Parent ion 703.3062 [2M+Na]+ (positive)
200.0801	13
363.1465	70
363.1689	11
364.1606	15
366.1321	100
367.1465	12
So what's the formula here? C15H24N4O3S
Label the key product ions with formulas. 200.0801 C9H11N3NaO+
Groups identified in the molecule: amide; sulfonamide; pyridine; piperidine
What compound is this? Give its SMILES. Cc1cccc(NC(=O)CN(C)S(=O)(=O)N2CCCCC2C)n1
Which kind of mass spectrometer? Bruker timsTOF Pro 2
Energy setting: 40 eV
Collision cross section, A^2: 261.6
